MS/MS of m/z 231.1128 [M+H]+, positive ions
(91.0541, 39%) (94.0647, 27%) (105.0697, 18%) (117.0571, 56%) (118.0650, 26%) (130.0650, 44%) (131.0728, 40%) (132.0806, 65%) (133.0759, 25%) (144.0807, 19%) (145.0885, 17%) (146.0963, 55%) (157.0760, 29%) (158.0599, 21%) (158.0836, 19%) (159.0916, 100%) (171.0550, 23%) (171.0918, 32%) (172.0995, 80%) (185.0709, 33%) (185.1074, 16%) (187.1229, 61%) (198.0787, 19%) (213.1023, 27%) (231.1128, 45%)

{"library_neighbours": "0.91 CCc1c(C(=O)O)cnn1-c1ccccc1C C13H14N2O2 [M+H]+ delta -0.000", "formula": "C13H14N2O2", "fragments": "187.1229 C12H15N2+, 172.0995 C11H12N2+, 159.0916 C10H11N2+", "neutral_losses": "CO2 (carbon dioxide) to 187.1229", "smiles": "CCc1c(C(=O)O)cnn1-c1ccc(C)cc1", "instrument": "Orbitrap ID-X", "collision_energy": "NCE 45"}
